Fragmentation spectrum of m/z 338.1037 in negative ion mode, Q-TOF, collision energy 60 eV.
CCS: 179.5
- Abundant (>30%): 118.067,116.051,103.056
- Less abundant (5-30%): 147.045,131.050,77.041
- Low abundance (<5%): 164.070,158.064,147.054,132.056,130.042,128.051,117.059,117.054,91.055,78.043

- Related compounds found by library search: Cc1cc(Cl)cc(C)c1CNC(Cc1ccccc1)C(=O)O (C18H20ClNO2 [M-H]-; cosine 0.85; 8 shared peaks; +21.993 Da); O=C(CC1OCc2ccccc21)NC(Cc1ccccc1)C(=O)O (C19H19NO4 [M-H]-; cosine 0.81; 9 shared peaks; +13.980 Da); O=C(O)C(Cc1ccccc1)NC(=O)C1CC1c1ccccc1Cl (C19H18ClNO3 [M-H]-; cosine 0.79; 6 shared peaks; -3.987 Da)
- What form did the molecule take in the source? [M-H]-
- Proposed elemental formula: C19H17NO5
- Identify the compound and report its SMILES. O=C(CC1OC(=O)c2ccccc21)NC(Cc1ccccc1)C(=O)O
- Name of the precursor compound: 2-[2-(3-oxo-1,3-dihydro-2-benzofuran-1-yl)acetamido]-3-phenylpropanoic acid
